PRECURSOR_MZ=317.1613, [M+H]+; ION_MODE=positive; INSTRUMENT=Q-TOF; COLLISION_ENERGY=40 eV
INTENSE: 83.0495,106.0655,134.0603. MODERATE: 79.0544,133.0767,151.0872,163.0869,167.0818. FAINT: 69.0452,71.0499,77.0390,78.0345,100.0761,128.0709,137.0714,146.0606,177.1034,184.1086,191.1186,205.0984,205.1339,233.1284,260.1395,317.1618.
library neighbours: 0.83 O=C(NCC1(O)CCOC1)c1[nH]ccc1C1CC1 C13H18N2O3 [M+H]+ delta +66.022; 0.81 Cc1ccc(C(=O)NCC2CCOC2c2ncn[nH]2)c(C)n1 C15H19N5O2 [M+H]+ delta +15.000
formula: C16H20N4O3
fragments: 167.0818 C8H11N2O2+, 163.0869 C9H11N2O+, 134.0603 C8H8NO+, 106.0655 C7H8N+, 83.0495 C5H7O+
groups: amide, pyridine
smiles: Cc1noc(C2OCCC2CNC(=O)Cc2cccnc2C)n1
name: N-{[(2S,3S)-2-(3-methyl-1,2,4-oxadiazol-5-yl)oxolan-3-yl]methyl}-2-(2-methylpyridin-3-yl)acetamide
